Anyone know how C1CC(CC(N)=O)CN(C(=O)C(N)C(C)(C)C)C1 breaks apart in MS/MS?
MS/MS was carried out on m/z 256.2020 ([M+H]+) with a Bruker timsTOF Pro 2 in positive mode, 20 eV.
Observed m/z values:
86.0967 16
126.0914 7
143.1181 100
256.2020 31
